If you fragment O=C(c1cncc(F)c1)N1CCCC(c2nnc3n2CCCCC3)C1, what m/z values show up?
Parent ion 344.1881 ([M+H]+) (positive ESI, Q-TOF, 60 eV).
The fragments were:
ProductMz,intensity,label
96.0251,1.000,C5H3FN+
124.0198,0.430,C6H3FNO+
148.0875,0.166,C8H10N3+
76.0191,0.119,
149.0948,0.094,
164.1166,0.093,C9H14N3+
162.1031,0.079,C9H12N3+
190.1344,0.070,C11H16N3+
134.0717,0.063,C7H8N3+
204.1503,0.053,
136.0866,0.053,C7H10N3+
176.1188,0.043,
150.1022,0.036,C8H12N3+
192.1501,0.035,
75.0112,0.027,
122.0717,0.026,C6H8N3+
137.0952,0.024,
219.1609,0.021,C12H19N4+
Ion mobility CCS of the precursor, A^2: 182.8
